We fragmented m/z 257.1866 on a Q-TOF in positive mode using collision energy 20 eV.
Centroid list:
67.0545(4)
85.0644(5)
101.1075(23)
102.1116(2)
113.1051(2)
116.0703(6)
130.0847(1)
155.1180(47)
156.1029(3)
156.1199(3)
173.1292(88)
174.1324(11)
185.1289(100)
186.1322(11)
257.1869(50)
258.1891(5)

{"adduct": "[M+H]+", "formula": "C13H24N2O3", "fragments": "185.1289 C9H17N2O2+, 173.1292 C8H17N2O2+, 155.1180 C8H15N2O+", "smiles": "CC1CNCCN1C(=O)CCOC1CCOCC1"}
